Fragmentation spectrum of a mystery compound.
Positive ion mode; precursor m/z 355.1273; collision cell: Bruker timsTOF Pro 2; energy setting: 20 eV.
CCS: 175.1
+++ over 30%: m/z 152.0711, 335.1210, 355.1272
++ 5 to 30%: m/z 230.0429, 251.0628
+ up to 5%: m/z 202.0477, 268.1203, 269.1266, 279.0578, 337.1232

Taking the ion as [M+H]+, the neutral mass is 355.1273 - 1.0073 = 354.1200 Da.
Elemental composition C17H17F3N2O3 (+2.5 ppm, RDBE 9), picked from 91 formulas within 10 ppm.
Fragment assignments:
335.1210 C17H17F2N2O3+, loss of hydrogen fluoride (FH)
279.0578 C13H9F2N2O3+, loss of C4H9F
251.0628 C12H9F2N2O2+, loss of C5H9FO
230.0429 C10H7F3NO2+, loss of C7H11NO
152.0711 C8H10NO2+, loss of C9H8F3NO
Annotation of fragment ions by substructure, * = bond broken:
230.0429 *C(=O)N1CCOc2ccc(C(F)(F)F)cc21
152.0711 *C(=O)c1cc(C(C)(C)C)on1
Record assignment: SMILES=CC(C)(C)c1cc(C(=O)N2CCOc3ccc(C(F)(F)F)cc32)no1; formula=C17H17F3N2O3
